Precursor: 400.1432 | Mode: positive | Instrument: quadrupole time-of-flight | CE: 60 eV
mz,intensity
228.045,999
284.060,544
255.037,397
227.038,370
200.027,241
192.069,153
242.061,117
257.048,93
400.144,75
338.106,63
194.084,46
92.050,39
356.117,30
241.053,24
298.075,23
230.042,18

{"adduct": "[M+H]+", "formula": "C21H22ClN3O3", "smiles": "O=C(c1ccc2ncn(-c3ccc(Cl)cc3)c2c1)N1CCC(OCCO)CC1"}
